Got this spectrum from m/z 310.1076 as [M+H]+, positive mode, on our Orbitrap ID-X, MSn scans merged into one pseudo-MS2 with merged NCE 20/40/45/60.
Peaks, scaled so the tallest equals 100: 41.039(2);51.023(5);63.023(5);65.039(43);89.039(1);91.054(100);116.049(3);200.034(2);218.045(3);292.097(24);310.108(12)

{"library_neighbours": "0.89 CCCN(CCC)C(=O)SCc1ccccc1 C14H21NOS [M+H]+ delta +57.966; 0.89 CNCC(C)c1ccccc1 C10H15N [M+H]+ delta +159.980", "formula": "C18H15NO4", "fragments": "292.097 C18H14NO3+, 218.045 C11H8NO4+, 91.054 C7H7+", "smiles": "CN(Cc1ccccc1)c1ccc2cc(C(=O)O)c(=O)oc2c1", "name": "7ACC2"}
